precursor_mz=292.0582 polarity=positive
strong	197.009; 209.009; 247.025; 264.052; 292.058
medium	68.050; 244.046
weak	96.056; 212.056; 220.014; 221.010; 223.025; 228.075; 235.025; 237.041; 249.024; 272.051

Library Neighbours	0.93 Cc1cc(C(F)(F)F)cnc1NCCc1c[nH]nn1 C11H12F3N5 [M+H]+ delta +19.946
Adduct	[M+H]+
Formula	C10H9ClF3N5
Fragments	209.009 C7H5ClF3N2+, 197.009 C6H5ClF3N2+, 96.056 C4H6N3+
Groups	pyridine; trifluoromethyl; aryl chloride
Smiles	N(CCc1c[nH]nn1)c1ncc(C(F)(F)F)cc1Cl
Instrument	Bruker timsTOF Pro 2
Collision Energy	20 eV
Ccs	158.2
